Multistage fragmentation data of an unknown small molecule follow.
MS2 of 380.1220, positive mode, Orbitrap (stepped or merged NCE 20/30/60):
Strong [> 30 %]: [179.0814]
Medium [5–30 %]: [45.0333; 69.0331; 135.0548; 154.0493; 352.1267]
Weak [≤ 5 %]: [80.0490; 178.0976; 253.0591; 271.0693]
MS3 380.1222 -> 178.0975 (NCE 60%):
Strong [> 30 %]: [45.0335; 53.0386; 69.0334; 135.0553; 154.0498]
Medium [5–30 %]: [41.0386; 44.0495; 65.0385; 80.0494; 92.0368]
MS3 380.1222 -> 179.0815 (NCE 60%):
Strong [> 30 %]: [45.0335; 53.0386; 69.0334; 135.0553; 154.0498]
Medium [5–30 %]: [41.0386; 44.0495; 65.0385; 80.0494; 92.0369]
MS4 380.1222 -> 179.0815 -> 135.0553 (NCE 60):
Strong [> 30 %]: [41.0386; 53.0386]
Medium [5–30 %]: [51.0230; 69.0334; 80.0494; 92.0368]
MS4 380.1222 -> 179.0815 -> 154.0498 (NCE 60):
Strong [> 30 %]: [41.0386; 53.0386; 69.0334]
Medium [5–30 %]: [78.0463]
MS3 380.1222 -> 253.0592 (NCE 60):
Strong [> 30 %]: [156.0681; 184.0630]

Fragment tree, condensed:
C18H17F3N3O3+ -(C9H5F3O2)-> C9H12N3O+
C18H17F3N3O3+ -(C9H6F3NO)-> C9H11N2O2+ -(C2H4O)-> C7H7N2O+
C18H17F3N3O3+ -(C6H9NO2)-> C12H8F3N2O+
ADDUCT: [M+H]+
FORMULA: C18H16F3N3O3
SMILES: O=C(c1cc(C2CC2)on1)N1CCNC(=O)C1c1ccc(C(F)(F)F)cc1
